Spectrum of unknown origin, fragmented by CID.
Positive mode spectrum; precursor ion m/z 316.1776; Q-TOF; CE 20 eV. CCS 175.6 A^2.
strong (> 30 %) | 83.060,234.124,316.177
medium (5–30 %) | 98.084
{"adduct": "[M+H]+", "formula": "C16H21N5O2", "rdbe": "9", "smiles": "Cc1cc(C(=O)N2CCN(C)C(c3nccn3C)C2)cc(O)n1"}
